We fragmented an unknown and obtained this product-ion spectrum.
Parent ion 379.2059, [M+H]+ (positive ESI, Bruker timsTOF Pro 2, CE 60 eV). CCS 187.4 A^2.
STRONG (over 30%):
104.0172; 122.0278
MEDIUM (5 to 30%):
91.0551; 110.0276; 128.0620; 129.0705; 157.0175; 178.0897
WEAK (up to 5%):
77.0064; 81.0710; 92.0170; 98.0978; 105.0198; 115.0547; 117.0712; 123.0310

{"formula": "C20H30N2O3S", "smiles": "CC1(C)CCN(C(=O)NCC2CCCC2c2ccccc2)CCS1(=O)=O"}
